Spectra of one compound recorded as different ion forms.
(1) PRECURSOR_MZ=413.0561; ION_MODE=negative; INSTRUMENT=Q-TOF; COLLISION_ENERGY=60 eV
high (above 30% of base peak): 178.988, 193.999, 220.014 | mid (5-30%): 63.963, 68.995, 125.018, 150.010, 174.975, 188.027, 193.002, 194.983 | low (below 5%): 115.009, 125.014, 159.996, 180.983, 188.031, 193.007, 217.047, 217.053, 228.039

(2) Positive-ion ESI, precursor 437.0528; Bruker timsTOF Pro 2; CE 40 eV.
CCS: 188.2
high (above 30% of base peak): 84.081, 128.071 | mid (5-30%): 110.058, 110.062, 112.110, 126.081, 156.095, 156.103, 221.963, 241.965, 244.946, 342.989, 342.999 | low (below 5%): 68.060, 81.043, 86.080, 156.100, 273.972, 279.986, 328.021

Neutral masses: 414.0634 from 413.0561 as [M-H]-; 414.0636 from 437.0528 as [M+Na]+.
Formula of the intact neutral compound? C15H18ClF3N2O4S
Main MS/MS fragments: from the [M-H]- precursor, 178.988 C7H3ClF3-; 68.995 CF3-; 63.963 O2S-
Structure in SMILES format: CCOC(=O)N1CCC(NS(=O)(=O)c2ccc(Cl)cc2C(F)(F)F)CC1
